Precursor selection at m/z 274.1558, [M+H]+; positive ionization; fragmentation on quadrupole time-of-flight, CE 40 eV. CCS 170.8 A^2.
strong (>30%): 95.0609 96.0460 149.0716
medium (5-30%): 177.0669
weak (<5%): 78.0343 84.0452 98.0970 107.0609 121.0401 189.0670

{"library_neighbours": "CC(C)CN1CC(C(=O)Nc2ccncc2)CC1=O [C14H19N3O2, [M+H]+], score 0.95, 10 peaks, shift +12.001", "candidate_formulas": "C8H19N9S (+0.4 ppm), C10H22F3N3S (-0.5 ppm), C15H19N3O2 (+2.9 ppm), C14H24ClNO2 (-3.8 ppm), C10H20ClN7 (+6.0 ppm); 13 CHNOPSFCl formulas within 10 ppm", "formula": "C15H19N3O2", "smiles": "O=C(Nc1ccncc1)C1CC(=O)N(C2CCCC2)C1"}
